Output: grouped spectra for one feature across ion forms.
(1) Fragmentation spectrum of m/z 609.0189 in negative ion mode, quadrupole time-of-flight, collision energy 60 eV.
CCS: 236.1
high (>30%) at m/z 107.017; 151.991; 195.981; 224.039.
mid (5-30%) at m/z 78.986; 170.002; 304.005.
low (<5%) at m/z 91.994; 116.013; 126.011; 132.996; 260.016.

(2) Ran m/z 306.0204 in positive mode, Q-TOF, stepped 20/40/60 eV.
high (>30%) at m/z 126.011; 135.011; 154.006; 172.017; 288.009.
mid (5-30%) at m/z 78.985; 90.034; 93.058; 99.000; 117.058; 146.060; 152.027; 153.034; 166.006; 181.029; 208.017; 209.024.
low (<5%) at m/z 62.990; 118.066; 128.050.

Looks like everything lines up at 305.0131 from 609.0189 as [2M-H]-, 305.0131 from 306.0204 as [M+H]+ neutral.
FORMULA	C11H12ClNO5S
FRAGMENTS	from the [M+H]+ precursor, 288.009 C11H11ClNO4S+; 172.017 C7H7ClNO2+; 154.006 C7H5ClNO+; 135.011 C4H7O3S+; 126.011 C6H5ClN+
SMILES	CC(C(=O)Nc1cc(Cl)cc(C(=O)O)c1)S(C)(=O)=O
